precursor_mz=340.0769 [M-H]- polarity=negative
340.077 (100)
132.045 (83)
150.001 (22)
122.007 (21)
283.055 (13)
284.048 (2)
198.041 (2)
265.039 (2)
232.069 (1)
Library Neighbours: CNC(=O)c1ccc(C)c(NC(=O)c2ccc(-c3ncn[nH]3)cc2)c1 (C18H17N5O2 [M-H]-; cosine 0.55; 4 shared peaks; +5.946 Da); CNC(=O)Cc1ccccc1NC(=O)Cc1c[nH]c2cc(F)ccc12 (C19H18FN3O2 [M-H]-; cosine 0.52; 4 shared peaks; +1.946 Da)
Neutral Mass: 341.0834
Candidate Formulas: C17H15N3O3S (+2.2 ppm), C22H12FNO2 (-3.0 ppm), C7H19ClF2N5O4P (+3.1 ppm), C10H17F5NO4P (+7.7 ppm), C12H13F2N7OS (-8.4 ppm); 85 CHNOPSFCl formulas within 10 ppm
Formula: C17H15N3O3S
Fragments: 150.001 C7H4NOS-, 132.045 C8H6NO-, 122.007 C6H4NS-
Smiles: CNC(=O)Cc1ccccc1NC(=O)c1ncoc1-c1cccs1
Instrument: Bruker timsTOF Pro 2
Collision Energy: 20/40/60 eV combined
Ccs: 181.3
